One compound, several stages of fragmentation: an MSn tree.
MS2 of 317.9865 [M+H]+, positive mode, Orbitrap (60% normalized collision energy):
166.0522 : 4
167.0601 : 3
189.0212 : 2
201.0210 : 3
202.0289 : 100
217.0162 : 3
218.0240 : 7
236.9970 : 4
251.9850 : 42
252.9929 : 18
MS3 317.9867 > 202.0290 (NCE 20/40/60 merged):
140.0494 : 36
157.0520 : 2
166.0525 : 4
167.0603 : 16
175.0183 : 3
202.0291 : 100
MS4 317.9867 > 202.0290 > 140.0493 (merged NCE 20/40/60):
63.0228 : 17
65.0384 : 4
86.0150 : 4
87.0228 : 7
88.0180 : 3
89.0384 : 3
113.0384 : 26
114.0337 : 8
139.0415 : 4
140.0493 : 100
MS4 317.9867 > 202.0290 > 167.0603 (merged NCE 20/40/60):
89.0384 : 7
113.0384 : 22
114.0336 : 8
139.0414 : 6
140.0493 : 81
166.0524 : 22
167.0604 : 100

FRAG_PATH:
C11H10Cl2N3O2S+ -(ClH3NO2S)-> C11H7ClN2+ -(Cl)-> C11H7N2+
What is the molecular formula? C11H9Cl2N3O2S. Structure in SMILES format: c1(Nc2cccc(Cl)c2Cl)ncccc1S(N)(=O)=O.
